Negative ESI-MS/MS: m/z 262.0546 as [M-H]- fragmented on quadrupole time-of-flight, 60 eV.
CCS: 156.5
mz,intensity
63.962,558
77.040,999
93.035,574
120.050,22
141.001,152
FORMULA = C13H13NO3S
SMILES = Cc1ccc(NS(=O)(=O)c2ccccc2)c(O)c1
